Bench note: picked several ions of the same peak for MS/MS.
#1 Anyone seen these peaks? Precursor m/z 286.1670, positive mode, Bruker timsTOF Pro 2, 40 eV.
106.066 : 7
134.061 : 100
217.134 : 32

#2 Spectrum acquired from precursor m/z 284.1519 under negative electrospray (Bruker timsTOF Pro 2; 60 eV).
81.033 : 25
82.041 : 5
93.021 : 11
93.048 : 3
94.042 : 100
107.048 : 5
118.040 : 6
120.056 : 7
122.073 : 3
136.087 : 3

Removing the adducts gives 285.1597 from 286.1670 as [M+H]+; 285.1592 from 284.1519 as [M-H]-.
1. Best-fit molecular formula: C15H19N5O
2. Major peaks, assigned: from the [M+H]+ precursor, 217.134 C13H17N2O+; 134.061 C8H8NO+; 106.066 C7H8N+
3. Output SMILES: NC(=O)c1cccc(CN2CCCCC2c2nc[nH]n2)c1
